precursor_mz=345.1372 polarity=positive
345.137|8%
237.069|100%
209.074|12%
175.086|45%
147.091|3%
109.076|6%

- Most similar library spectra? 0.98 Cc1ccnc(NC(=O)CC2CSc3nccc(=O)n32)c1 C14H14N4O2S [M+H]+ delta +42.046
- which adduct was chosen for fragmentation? [M+H]+
- Formula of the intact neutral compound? C17H20N4O2S
- Which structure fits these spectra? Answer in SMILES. Cc1cccnc1NC(=O)CC1CSc2nc(C(C)C)cc(=O)n21
- Which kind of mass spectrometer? Orbitrap ID-X
- Energy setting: NCE 30%
